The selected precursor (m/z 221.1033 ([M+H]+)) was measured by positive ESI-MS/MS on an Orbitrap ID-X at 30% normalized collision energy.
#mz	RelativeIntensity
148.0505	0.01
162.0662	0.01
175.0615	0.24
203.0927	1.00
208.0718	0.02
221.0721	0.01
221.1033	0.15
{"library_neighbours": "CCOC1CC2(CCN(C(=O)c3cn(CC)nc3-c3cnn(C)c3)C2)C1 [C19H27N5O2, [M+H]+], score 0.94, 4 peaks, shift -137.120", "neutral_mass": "220.0960", "candidate_formulas": "C10H12N4O2 (0.0 ppm), C10H20OS2 (+2.1 ppm), C5H13ClN8 (+3.9 ppm)", "formula": "C10H12N4O2", "precursor_ion": "C10H13N4O2+", "neutral_losses": "H2O (water) to 203.0927", "groups": "carboxylic acid; pyrazole", "smiles": "CCn1cc(C(=O)O)c(-c2cnn(C)c2)n1", "name": "1-ethyl-3-(1-methyl-1H-pyrazol-4-yl)-1H-pyrazole-4-carboxylic acid"}
